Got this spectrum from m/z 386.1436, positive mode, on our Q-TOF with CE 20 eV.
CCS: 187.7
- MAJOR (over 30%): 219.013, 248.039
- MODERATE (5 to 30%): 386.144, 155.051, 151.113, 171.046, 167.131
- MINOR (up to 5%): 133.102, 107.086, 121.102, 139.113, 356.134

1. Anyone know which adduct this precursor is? [M+H]+
2. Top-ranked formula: C18H24FNO5S
3. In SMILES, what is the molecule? COc1cc(F)c(S(=O)(=O)N2CC3(CCOCC3)C2C2CC2)cc1OC
